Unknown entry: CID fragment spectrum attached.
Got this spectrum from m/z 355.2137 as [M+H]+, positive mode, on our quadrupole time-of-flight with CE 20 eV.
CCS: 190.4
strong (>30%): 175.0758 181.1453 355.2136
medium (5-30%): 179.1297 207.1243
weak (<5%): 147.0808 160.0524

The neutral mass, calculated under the [M+H]+ assumption, is 355.2137 - 1.0073 = 354.2064 Da.
Formula: C20H26N4O2, +2.4 ppm, RDBE 10 (one of 38 candidates at 10 ppm).
Annotated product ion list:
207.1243 C10H15N4O+, loss of C10H12O
181.1453 C9H17N4+, loss of C11H10O2
179.1297 C9H15N4+, loss of C11H12O2
175.0758 C11H11O2+, loss of C9H16N4
160.0524 C8H6N3O+, loss of C12H21NO
Proposed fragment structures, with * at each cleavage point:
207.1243 *C(=O)N1CCC(c2n[nH]c(CC)n2)CC1
181.1453 *N1CCC(c2n[nH]c(CC)n2)CC1
179.1297 *N1CCC(c2n[nH]c(CC)n2)CC1
175.0758 *C(=O)C1CC1c1ccc(OC)cc1
Identification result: rac-4-(5-ethyl-1H-1,2,4-triazol-3-yl)-1-[(1R,2R)-2-(4-methoxyphenyl)cyclopropanecarbonyl]piperidine (C20H26N4O2) with SMILES CCc1nc(C2CCN(C(=O)C3CC3c3ccc(OC)cc3)CC2)n[nH]1.
